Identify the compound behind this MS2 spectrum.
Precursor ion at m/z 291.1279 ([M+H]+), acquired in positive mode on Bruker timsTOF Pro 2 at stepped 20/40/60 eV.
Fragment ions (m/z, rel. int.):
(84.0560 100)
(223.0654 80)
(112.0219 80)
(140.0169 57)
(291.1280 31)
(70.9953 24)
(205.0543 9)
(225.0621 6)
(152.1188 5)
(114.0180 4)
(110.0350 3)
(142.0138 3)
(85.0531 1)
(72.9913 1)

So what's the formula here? C14H18N4OS. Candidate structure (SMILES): Cc1nc(CC(=O)Nc2ccnn2C2CCCC2)cs1.
